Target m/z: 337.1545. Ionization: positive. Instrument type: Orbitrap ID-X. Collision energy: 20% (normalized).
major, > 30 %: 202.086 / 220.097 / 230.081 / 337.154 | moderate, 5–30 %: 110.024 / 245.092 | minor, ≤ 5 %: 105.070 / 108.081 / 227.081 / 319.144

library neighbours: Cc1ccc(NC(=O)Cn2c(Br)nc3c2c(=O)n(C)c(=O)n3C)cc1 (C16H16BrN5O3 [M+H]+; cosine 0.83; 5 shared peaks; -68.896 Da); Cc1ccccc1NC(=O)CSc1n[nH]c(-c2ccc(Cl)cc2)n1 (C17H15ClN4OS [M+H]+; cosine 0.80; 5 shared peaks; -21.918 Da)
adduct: [M+H]+
candidate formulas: C20H20N2O3 (-0.5 ppm), C14H26Cl2N4O (-3.4 ppm), C9H22F2N4O7 (+4.7 ppm), C9H23ClF2N6O3 (-4.8 ppm); 27 CHNOPSFCl formulas within 5 ppm
formula: C20H20N2O3
fragments: 319.144 C20H19N2O2+, 245.092 C13H13N2O3+, 230.081 C13H12NO3+, 202.086 C12H12NO2+, 110.024 C5H4NO2+
smiles: Cc1cccc(NC(=O)CN2C(=O)C3C4C=CC(C5CC45)C3C2=O)c1
